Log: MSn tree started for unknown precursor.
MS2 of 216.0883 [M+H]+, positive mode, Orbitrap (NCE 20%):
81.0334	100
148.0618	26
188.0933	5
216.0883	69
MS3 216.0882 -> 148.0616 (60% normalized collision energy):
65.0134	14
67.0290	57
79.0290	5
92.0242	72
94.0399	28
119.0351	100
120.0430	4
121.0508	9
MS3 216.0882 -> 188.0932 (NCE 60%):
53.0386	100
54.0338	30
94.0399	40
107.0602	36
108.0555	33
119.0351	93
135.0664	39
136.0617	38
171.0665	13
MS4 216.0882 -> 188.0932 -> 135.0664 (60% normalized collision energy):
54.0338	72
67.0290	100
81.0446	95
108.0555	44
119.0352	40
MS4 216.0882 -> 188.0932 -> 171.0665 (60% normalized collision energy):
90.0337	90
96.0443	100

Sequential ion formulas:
C10H10N5O+ -(C4H4O)-> C6H6N5+
C10H10N5O+ -(CO)-> C9H10N5+ -(C3H3N)-> C6H7N4+
C10H10N5O+ -(CO)-> C9H10N5+ -(H3N)-> C9H7N4+
{"formula": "C10H9N5O", "name": "kinetin", "smiles": "c1ccoc1CNc1ncnc2nc[nH]c12", "reported_from": "Oryza sativa, Cocos nucifera"}
